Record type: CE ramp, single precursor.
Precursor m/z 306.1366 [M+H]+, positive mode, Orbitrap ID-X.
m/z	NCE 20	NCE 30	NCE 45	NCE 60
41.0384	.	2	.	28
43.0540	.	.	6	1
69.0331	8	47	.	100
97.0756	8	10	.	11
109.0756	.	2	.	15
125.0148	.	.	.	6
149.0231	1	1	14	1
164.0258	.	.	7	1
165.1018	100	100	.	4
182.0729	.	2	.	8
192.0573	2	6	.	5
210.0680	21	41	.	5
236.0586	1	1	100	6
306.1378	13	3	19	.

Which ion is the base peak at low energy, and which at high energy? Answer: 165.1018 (C9H13N2O+) and 69.0331 (C4H5O+), respectively.
FRAGMENTS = 210.0680 C11H13ClNO+, 165.1018 C9H13N2O+, 109.0756 C6H9N2+, 97.0756 C5H9N2+, 69.0331 C4H5O+, 41.0384 C3H5+
FORMULA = C16H20ClN3O
SMILES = c1cc(Cl)cc(NC(=O)C(C)Cn2nc(C)cc2C)c1C
